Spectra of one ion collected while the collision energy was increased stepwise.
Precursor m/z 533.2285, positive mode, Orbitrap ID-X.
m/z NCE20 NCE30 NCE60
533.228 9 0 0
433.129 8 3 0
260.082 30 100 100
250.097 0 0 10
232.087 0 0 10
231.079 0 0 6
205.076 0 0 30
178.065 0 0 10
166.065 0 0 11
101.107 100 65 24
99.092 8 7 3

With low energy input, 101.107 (C5H13N2+) is the prominent product ion; with high energy input, 260.082 (C16H10N3O+) is.
ADDUCT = [M+H]+
FORMULA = C29H27F3N6O
SMILES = Cc1ccc(C(=O)Nc2ccc(CN3CCN(C)CC3)c(C(F)(F)F)c2)cc1C#Cc1cnc2ccnn2c1
